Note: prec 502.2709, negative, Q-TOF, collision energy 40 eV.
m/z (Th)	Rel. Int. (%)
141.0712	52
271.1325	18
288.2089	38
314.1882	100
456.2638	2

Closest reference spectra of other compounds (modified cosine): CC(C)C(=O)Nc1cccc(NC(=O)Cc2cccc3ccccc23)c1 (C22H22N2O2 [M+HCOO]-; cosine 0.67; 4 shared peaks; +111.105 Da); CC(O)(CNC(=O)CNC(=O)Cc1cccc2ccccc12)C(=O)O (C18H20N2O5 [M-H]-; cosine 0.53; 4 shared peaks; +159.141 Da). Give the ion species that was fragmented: [M+HCOO]-. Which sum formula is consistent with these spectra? C29H35N3O2. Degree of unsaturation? 14. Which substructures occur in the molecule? amide; tertiary amine; benzene ring; piperidine. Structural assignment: c12ccccc1c(CC(=O)NC(C(=O)NC1CCN(Cc3ccccc3)CC1)C(C)C)ccc2.
